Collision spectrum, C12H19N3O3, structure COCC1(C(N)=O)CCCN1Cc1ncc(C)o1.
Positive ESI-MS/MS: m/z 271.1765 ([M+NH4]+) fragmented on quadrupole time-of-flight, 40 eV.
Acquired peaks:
<peaks>
* 198.088;999 [C8H12N3O3+]
* 170.056;427
* 127.050;333 [C5H7N2O2+]
* 84.045;82 [C4H6NO+]
* 226.118;70 [C10H16N3O3+]
* 199.096;57
* 72.045;56 [C3H6NO+]
* 99.020;47
</peaks>
